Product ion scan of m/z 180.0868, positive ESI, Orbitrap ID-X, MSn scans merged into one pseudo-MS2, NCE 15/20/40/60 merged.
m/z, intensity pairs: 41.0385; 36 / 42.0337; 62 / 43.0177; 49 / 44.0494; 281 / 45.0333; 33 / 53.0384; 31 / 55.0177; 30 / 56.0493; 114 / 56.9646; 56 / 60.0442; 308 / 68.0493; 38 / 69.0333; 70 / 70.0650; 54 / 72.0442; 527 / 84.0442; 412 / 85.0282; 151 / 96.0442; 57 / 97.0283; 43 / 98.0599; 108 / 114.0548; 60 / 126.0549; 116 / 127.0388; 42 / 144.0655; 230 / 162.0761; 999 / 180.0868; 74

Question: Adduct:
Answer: [M+H]+
Question: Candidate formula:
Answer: C6H13NO5
Question: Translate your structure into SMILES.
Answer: NC(C=O)C(O)C(O)C(O)CO
Question: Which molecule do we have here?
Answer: (2R,3R,4S,5R)-2-amino-3,4,5,6-tetrahydroxyhexanal
